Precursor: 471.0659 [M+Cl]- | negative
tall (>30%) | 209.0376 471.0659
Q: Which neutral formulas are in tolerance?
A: C19H21ClN4O4S (-1.6 ppm), C17H25O9PS (+1.9 ppm), C12H27Cl2N6O3PS (-3.4 ppm), C20H22ClF4O2P (-3.9 ppm), C23H12F4N4O (+4.1 ppm); 157 CHNOPSFCl formulas within 5 ppm
Q: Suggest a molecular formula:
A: C19H21ClN4O4S
Q: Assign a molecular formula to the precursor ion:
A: C19H21Cl2N4O4S-
Q: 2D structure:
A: COc1ccc(Cl)cc1NC(=O)NCCN1c2ccccc2N(C2CC2)S1(=O)=O
Q: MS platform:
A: Orbitrap ID-X
Q: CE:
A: NCE 15%
